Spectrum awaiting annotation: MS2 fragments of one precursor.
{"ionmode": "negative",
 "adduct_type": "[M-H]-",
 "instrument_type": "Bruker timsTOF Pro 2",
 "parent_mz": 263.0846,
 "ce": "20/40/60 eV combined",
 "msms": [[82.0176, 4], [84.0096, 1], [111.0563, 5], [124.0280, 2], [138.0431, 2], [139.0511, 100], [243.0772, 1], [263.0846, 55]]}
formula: C13H13FN2O3
smiles: O=C1NC2(CC2)C(=O)NC1Cc1ccc(O)c(F)c1
